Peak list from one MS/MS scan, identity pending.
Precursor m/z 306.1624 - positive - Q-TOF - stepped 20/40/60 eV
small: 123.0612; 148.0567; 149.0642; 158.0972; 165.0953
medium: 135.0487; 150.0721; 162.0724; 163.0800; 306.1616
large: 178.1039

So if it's [M+H]+, the molecule itself is 306.1624 - 1.0073 = 305.1551 Da.
The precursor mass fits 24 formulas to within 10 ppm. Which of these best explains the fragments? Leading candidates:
C16H20FN3O2 +3.8 ppm, 100%
C9H17F2N9O +8.9 ppm, 97%
C21H20FN -9.4 ppm, 100%
C11H23N5O3S +9.7 ppm, 97%
Both C16H20FN3O2 and C21H20FN account for the product ions equally. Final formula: C16H20FN3O2 (+3.8 ppm, RDBE 8).
Which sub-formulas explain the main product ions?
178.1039 C11H13FN+, loss of C5H8N2O2
163.0800 C10H10FN+, loss of C6H11N2O2
162.0724 C10H9FN+, loss of C6H12N2O2
150.0721 C9H9FN+, loss of C7H12N2O2
135.0487 C8H6FN+, loss of C8H15N2O2
Here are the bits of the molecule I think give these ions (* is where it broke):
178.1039 *CN1CCCc2c(C)ccc(F)c21
163.0800 *N1CCCc2c(C)ccc(F)c21
162.0724 *N1CCCc2c(C)ccc(F)c21
150.0721 *c1ccc(F)c2c1CCCN2*
The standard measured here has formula C16H20FN3O2 and structure Cc1ccc(F)c2c1CCCN2CC(=O)N1CCNC(=O)C1.
